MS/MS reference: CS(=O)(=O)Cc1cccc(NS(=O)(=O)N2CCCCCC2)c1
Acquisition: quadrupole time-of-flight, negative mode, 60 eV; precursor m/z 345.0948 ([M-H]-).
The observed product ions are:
large (above 30% of base peak): 92.0507 [C6H6N-] 104.0507 [C7H6N-] 105.0586 [C7H7N-] 120.0457
medium (5-30%): 78.9862 [CH3O2S-] 102.0353 [C7H4N-] 168.0126 [C7H6NO2S-] 169.0198 [C7H7NO2S-] 183.0359 [C8H9NO2S-] 266.1095 [C13H18N2O2S-]
small (below 5%): 63.9618 [O2S-] 93.0343 183.0235 [C7H7N2O2S-]
